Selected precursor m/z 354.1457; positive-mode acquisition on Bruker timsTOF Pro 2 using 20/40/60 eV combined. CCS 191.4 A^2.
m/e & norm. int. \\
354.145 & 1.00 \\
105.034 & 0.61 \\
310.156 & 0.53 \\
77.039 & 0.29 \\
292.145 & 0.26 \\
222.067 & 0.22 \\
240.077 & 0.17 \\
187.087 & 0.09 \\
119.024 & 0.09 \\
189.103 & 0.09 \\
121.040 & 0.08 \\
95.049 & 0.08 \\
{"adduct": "[M+H]+", "formula": "C19H19N3O4", "fragments": "310.156 C18H20N3O2+, 292.145 C18H18N3O+, 222.067 C13H8N3O+, 105.034 C7H5O+, 77.039 C6H5+", "neutral_losses": "CO2 (carbon dioxide) to 310.156", "diagnostic_ions": "105.034 = benzoyl, 77.039 = phenyl", "smiles": "O=C(Nc1ccc(NC(=O)C2(C(=O)O)CCCC2)cn1)c1ccccc1"}
